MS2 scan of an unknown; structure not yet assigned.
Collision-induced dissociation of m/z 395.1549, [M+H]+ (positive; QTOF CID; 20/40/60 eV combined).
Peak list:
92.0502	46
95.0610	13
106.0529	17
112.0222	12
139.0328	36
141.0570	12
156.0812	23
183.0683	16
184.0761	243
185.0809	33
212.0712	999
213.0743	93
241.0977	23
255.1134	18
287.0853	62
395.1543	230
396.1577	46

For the [M+H]+ case the neutral comes to 395.1549 - 1.0073 = 394.1476 Da.
Filtering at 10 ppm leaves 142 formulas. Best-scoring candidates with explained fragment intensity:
C16H17F3N8O -0.3 ppm, 95%
C18H23FN4O3S +0.3 ppm, 97%
C11H23N8O6P -0.5 ppm, 96%
C14H22N10S2 +1.5 ppm, 97%
C21H22N4O2S +3.2 ppm, 97%
Coverage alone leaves C21H22N4O2S and C14H22N10S2 tied. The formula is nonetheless C21H22N4O2S (+3.2 ppm, RDBE 13).
The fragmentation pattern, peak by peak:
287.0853 C15H15N2O2S+, loss of C6H8N2
212.0712 C13H10NO2+, loss of C8H13N3S
184.0761 C12H10NO+, loss of C9H13N3OS
139.0328 C6H7N2S+, loss of C15H16N2O2
92.0502 C6H6N+, loss of C15H17N3O2S
Everything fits Cc1ccc(Oc2ccc(C(=O)N3CCSCC3c3cnn(C)c3)cc2)nc1, a C21H22N4O2S molecule.
